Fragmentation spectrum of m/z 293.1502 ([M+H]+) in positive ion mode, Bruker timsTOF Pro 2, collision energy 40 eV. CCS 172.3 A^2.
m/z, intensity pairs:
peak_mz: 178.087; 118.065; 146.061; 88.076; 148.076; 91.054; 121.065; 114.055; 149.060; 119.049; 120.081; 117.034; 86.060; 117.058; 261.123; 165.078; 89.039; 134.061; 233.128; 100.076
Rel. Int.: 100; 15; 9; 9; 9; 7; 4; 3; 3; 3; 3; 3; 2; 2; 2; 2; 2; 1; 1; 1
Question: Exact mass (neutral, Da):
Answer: 292.1423
Question: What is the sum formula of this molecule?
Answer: C15H20N2O4
Question: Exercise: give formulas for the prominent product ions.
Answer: 178.087 C10H12NO2+, 146.061 C9H8NO+, 118.065 C8H8N+
Question: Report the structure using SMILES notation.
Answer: COC(=O)c1ccc(C)c(NCC(=O)N2CCOCC2)c1
